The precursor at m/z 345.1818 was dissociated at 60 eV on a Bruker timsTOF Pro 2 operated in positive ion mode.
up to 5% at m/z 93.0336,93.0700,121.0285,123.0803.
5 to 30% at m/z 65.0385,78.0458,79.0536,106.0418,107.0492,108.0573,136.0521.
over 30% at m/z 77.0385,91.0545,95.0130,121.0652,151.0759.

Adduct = [M+H]+
Neutral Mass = 344.1736
Precursor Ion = C19H25N2O4+
Fragments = 151.0759 C9H11O2+, 121.0652 C8H9O+, 95.0130 C5H3O2+, 91.0545 C7H7+, 77.0385 C6H5+
Formula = C19H24N2O4
Rdbe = 9
Smiles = COc1cc(CNC2CCN(C(=O)c3ccoc3)CC2)cc(OC)c1
